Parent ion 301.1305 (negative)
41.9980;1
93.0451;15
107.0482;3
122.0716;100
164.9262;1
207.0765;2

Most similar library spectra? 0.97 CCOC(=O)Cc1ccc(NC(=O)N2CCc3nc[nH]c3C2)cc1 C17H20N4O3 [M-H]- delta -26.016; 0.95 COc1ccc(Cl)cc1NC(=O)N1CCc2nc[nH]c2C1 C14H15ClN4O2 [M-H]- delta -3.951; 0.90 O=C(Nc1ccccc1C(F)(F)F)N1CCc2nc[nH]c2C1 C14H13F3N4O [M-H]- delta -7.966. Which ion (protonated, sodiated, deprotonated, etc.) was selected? [M-H]-. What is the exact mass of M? 302.1379. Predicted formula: C15H18N4O3. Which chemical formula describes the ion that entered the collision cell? C15H17N4O3-. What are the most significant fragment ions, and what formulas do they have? 93.0451 C5H5N2-. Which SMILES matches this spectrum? COc1ccc(NC(=O)N2CCc3nc[nH]c3C2)cc1OC. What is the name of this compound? N-(3,4-DIMETHOXYPHENYL)-1H,4H,5H,6H,7H-IMIDAZO[4,5-C]PYRIDINE-5-CARBOXAMIDE. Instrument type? Orbitrap ID-X. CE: 30% (normalized).
